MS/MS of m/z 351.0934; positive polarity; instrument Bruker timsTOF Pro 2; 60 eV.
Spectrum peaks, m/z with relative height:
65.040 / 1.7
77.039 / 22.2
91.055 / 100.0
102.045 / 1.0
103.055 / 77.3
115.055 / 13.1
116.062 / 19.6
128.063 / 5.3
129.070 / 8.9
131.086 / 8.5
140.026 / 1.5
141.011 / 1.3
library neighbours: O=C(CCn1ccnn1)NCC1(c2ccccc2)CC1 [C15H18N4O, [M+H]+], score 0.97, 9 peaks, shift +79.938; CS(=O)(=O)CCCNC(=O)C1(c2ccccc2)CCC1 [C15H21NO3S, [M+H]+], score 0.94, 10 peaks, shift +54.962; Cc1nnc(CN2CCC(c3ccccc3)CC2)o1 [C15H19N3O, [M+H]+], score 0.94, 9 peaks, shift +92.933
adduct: [M+H]+
formula: C17H19ClN2O2S
smiles: NS(=O)(=O)c1ccc(CNCC2(c3ccccc3)CC2)cc1Cl
